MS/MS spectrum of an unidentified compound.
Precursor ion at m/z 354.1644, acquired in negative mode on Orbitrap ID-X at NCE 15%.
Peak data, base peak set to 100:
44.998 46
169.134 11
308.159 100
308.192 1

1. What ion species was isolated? [M+HCOO]-
2. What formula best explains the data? C13H22F3N3O2
3. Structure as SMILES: CC(C)C(=O)N1CCCN(C(=O)NC(C)C(F)(F)F)CC1
